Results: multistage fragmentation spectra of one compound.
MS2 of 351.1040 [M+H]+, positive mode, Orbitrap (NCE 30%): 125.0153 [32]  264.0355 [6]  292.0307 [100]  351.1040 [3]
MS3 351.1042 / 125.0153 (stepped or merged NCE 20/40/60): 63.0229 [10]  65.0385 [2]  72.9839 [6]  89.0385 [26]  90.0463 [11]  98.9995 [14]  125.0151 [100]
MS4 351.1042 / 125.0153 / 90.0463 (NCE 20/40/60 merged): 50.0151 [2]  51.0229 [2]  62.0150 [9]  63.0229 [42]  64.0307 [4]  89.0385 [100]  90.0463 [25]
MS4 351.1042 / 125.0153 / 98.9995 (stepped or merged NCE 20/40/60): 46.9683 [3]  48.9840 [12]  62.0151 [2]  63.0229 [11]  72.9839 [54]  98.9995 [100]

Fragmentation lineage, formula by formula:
C16H20ClN4OS+, minus C9H14N4OS gives C7H6Cl+, minus Cl gives C7H6+
C16H20ClN4OS+, minus C9H14N4OS gives C7H6Cl+, minus C2H2 gives C5H4Cl+
FORMULA: C16H19ClN4OS
CLASS: Organosulfur compounds > Thioethers > Aryl thioethers
SMILES: CCCNC(=O)CSc1cc(NCc2ccc(Cl)cc2)ncn1
